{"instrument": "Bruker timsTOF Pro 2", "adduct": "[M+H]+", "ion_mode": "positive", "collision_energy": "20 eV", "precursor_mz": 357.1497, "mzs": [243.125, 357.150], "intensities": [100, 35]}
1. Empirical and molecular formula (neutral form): C17H20N6OS
2. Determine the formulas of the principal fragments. 243.125 C13H15N4O+
3. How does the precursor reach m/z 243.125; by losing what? C4H6N2S
4. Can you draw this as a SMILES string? Cc1cc(C)nc(-n2nc(C)c(CC(=O)Nc3nc(C)cs3)c2C)n1
